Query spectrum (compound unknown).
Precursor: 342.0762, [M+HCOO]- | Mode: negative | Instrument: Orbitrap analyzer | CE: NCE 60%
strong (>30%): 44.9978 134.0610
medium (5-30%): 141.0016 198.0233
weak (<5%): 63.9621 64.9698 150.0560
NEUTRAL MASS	297.0783
FORMULA	C12H15N3O4S
RDBE	7
GROUPS	amide; lactam; sulfonamide; benzene ring; piperazine
SMILES	c1(C(=O)NC)cccc(S(=O)(=O)N2CCNC(=O)C2)c1
